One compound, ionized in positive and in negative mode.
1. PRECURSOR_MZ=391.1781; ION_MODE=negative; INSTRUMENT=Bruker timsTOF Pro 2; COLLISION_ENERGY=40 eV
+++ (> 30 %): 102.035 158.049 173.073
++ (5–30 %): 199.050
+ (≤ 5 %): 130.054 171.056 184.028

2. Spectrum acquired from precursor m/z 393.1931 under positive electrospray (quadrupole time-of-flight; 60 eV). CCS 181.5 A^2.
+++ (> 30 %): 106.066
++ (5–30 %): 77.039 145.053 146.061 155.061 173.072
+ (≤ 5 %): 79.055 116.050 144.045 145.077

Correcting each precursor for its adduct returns 392.1854 from 391.1781 as [M-H]-; 392.1858 from 393.1931 as [M+H]+.
- Elemental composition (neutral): C22H24N4O3
- Interpreted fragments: from the [M+H]+ precursor, 173.072 C10H9N2O+; 155.061 C10H7N2+; 146.061 C9H8NO+; 106.066 C7H8N+; 77.039 C6H5+
- Can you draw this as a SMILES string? C1COCCN1Cc1ccc(NC(=O)Cc2nn(C)c(=O)c3ccccc23)cc1
